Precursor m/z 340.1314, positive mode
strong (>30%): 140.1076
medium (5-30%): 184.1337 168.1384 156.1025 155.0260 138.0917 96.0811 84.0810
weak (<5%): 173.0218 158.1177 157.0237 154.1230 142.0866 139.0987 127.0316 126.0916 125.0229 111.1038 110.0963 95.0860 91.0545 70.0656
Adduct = [M+H]+
Formula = C17H22ClNO4
Diagnostic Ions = 84.0810 = tetrahydropyridinium (piperidine type)
Rdbe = 7
Smiles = CC(Oc1ccccc1Cl)C(=O)N1CCCC(CCC(=O)O)C1
Instrument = Bruker timsTOF Pro 2
Collision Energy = 40 eV
Ccs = 176.4
